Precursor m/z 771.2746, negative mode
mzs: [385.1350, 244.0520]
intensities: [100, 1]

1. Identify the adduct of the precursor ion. [2M-H]-
2. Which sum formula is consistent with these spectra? C19H22N4O3S
3. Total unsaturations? 11
4. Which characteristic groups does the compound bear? lactam, urea, benzene ring, thiazole
5. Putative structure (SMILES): CCC1(CNC(=O)Nc2nc(-c3ccc4c(c3)CCC(=O)N4)cs2)COC1
6. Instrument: Bruker timsTOF Pro 2
7. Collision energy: 20 eV
8. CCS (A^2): 284.4
